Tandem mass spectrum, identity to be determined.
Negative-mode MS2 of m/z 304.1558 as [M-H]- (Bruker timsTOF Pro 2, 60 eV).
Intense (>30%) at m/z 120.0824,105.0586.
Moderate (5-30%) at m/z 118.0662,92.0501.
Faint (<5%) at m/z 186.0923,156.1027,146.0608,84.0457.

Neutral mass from [M-H]-: 304.1558 + 1.0073 = 305.1631 Da.
Elemental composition C17H23NO4 (+1.2 ppm, RDBE 7), picked from 18 formulas within 10 ppm.
Top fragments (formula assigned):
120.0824 C8H10N-, loss of C9H12O4
118.0662 C8H8N-, loss of C9H14O4
105.0586 C7H7N-, loss of C10H15O4
92.0501 C6H6N-, loss of C11H16O4
Cleavage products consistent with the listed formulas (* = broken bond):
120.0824 *CCc1cccc(N*)c1
118.0662 *CCc1cccc(N*)c1
105.0586 *Cc1cccc(N*)c1
92.0501 *Nc1cccc(*)c1
Everything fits C1COC(C(C)C)C1C(=O)Nc1cccc(CCC(=O)O)c1, a C17H23NO4 molecule.
